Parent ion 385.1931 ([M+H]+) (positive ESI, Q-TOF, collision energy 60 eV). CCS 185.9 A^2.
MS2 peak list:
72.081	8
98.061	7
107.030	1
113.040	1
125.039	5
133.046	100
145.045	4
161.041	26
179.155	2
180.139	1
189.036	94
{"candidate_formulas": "C22H25FN2O3 (+2.3 ppm), C21H30ClFO3 (-2.4 ppm), C14H26F6N2O3 (+2.8 ppm); 80 CHNOPSFCl formulas within 10 ppm", "formula": "C22H25FN2O3", "fragments": "189.036 C11H6FO2+, 161.041 C10H6FO+, 133.046 C9H6F+, 98.061 C5H8NO+, 72.081 C4H10N+", "smiles": "O=C(CC1CCN(C(=O)c2occc2-c2ccc(F)cc2)CC1)N1CCCC1"}
